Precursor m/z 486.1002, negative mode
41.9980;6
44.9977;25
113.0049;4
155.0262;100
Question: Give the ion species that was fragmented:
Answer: [M+HCOO]-
Question: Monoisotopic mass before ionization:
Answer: 441.1026
Question: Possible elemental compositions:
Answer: C15H21F2N3O8S (+0.6 ppm), C12H21F5N5O3PS (-0.7 ppm), C21H20ClN5O2S (-1.4 ppm), C14H23ClF3NO9 (+1.5 ppm), C18H26ClF2NO3S2 (+2.1 ppm); 129 CHNOPSFCl formulas within 5 ppm
Question: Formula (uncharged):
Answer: C21H20ClN5O2S
Question: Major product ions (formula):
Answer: 155.0262 C8H8ClO-; 41.9980 CNO-
Question: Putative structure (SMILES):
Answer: Cc1cc(C)c(OCC(=O)NCc2ccc(-c3nn4c(C)nnc4s3)cc2)c(Cl)c1
Question: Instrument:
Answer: Orbitrap ID-X
Question: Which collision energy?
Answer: 60% (normalized)
